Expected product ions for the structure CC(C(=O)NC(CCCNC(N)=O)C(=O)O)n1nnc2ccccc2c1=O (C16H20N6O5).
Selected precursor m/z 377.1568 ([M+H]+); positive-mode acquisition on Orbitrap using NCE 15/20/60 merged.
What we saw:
70.0649 100
113.0710 24
116.0707 26
121.0282 84
146.0599 71
158.0925 13
164.0707 78
192.0656 50
215.0818 10
229.1298 10
278.1138 15
332.1243 23
